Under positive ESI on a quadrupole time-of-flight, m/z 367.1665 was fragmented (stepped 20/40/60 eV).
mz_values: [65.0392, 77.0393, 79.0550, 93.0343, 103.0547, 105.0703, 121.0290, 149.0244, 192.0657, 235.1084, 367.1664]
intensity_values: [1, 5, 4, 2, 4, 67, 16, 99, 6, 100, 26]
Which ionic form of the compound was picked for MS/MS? [M+H]+. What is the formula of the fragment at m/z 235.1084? C12H15N2O3+. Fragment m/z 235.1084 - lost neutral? C9H8O. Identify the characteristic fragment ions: 77.0393 = phenyl. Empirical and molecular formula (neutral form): C21H22N2O4. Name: 4-{4-[2-(2-methylphenyl)acetyl]piperazine-1-carbonyl}benzoic acid. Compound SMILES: c1cc(C(=O)O)ccc1C(=O)N1CCN(C(=O)Cc2ccccc2C)CC1.
